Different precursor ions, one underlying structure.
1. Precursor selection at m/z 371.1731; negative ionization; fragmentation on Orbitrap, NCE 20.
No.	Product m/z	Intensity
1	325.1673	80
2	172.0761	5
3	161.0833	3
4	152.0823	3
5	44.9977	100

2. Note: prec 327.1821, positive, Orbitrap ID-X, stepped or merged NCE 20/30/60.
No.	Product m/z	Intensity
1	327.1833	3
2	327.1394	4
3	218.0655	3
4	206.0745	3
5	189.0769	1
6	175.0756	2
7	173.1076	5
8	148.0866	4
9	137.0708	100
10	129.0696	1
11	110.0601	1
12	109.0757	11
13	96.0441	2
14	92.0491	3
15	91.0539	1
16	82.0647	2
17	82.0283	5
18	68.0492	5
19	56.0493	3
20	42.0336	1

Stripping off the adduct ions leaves 326.1749 from 371.1731 as [M+HCOO]-; 326.1748 from 327.1821 as [M+H]+.
Which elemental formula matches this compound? C18H22N4O2
Fragmentation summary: from the [M+H]+ precursor, 173.1076 C11H13N2+; 137.0708 C7H9N2O+; 109.0757 C6H9N2+; 82.0283 C4H4NO+; 68.0492 C4H6N+
What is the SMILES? CCc1nn(C)cc1C(=O)NC1CCC(=O)NC1c1ccccc1
